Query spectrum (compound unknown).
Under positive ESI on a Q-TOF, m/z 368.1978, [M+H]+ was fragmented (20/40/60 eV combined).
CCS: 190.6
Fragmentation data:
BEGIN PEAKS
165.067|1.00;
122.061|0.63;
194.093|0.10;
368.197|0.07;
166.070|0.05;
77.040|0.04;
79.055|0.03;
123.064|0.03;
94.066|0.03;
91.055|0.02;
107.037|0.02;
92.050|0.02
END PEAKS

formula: C21H25N3O3
groups: methoxy; urea; benzene ring; pyridine
smiles: COc1cccc(CNC(=O)N2CC3(CCOCC3)C2c2ccccc2)n1
